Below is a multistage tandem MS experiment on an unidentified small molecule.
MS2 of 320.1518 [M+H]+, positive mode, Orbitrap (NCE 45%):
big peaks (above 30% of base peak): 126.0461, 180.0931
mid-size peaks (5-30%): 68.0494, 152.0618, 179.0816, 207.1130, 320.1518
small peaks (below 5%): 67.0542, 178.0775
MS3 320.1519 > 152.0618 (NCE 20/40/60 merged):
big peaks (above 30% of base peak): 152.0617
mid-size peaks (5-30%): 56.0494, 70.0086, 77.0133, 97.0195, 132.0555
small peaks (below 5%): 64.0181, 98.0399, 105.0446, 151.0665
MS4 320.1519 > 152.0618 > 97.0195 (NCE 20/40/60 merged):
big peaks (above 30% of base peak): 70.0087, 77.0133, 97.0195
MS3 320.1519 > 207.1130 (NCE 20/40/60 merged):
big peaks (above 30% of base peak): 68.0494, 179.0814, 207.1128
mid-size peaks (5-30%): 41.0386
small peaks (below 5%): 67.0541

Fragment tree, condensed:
C15H19FN5O2+ -(C8H12N2O2)-> C7H7FN3+ -(C3H5N)-> C4H2FN2+
C15H19FN5O2+ -(C4H4FN3)-> C11H15N2O2+
{"formula": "C15H18FN5O2", "smiles": "C1CC(N2CC(=O)N(C3CC3)C2=O)CCN1c1ncncc1F"}
